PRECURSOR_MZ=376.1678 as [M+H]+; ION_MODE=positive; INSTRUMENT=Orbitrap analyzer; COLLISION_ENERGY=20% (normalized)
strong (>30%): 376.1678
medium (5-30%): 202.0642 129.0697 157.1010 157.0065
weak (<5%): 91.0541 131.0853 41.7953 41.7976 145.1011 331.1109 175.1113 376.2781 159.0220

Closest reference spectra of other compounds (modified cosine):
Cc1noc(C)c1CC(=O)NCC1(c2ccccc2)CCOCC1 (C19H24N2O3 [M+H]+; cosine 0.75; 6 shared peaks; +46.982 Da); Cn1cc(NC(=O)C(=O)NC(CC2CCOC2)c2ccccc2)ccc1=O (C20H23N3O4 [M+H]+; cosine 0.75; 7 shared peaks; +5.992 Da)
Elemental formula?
C19H25N3O3S
What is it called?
N,N-dimethyl-6-{[(4-phenyloxan-4-yl)methyl]amino}pyridine-3-sulfonamide
What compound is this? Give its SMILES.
CN(C)S(=O)(=O)c1ccc(NCC2(c3ccccc3)CCOCC2)nc1
